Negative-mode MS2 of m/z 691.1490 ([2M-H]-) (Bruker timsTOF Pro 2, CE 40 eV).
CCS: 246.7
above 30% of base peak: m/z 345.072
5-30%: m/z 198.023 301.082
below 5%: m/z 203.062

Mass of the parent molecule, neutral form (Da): 346.0787. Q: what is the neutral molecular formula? C17H15FN2O3S. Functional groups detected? carboxylic acid, amide, benzene ring, indole, thiophene, aryl fluoride. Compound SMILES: O=C(NC(Cc1c[nH]c2cc(F)ccc12)C(=O)O)c1sccc1C.
